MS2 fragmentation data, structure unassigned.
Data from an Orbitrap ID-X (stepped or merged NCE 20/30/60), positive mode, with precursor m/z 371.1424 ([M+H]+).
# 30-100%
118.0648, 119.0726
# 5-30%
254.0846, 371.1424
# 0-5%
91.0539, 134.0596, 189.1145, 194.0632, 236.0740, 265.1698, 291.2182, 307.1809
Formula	C20H22N2O3S
Smiles	CC(=O)N1CCc2ccc(S(=O)(=O)N3CCc4ccccc43)cc2CC1
